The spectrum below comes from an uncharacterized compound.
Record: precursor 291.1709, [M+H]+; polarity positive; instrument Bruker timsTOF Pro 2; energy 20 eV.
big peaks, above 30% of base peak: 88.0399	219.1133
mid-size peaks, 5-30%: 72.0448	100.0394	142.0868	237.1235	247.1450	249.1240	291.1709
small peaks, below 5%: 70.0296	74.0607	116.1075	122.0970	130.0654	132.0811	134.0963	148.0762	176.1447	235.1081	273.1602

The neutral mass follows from [M+H]+ as 291.1709 - 1.0073 = 290.1636 Da.
For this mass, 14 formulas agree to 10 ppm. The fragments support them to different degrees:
C9H22N8OS -0.4 ppm, 74%
C16H22N2O3 +2.0 ppm, 99%
C10H23N6O2P +5.6 ppm, 95%
C9H19FN8O2 +7.3 ppm, 88%
C16H22N2O3 is favoured by the fragmentation data (+2.0 ppm; RDBE 7).
MS2 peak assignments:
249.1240 C13H17N2O3+, loss of C3H6
247.1450 C14H19N2O2+, loss of C2H4O
237.1235 C12H17N2O3+, loss of C4H6
219.1133 C12H15N2O2+, loss of C4H8O
142.0868 C7H12NO2+, loss of C9H11NO
100.0394 C4H6NO2+, loss of C12H17NO
88.0399 C3H6NO2+, loss of C13H17NO
74.0607 C3H8NO+, loss of C13H15NO2
72.0448 C3H6NO+, loss of C13H17NO2
Give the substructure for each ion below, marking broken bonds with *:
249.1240 *COCCN(*)C(=O)C(=O)Nc1ccccc1CC
237.1235 *OCCN(*)C(=O)C(=O)Nc1ccccc1CC
142.0868 *C(=O)N1CCOCCC1C
Best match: CCc1ccccc1NC(=O)C(=O)N1CCOCCC1C [C16H22N2O3]
